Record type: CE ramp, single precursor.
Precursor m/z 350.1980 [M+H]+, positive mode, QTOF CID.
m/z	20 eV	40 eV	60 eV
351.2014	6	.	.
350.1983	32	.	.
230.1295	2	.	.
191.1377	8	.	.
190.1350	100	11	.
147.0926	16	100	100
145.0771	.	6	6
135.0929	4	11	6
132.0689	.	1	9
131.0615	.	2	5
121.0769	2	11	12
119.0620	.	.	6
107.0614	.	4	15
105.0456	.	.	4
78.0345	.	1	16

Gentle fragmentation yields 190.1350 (C11H16N3+) as the main ion, while stronger fragmentation makes 147.0926 (C9H11N2+) the main ion.
Q: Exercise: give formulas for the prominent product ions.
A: 190.1350 C11H16N3+, 147.0926 C9H11N2+, 135.0929 C8H11N2+, 121.0769 C7H9N2+, 107.0614 C6H7N2+, 78.0345 C5H4N+
Q: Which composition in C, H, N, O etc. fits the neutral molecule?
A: C20H23N5O
Q: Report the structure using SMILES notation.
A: c1ccc(-c2noc(CCN3CCCN(c4ccccn4)CC3)n2)cc1
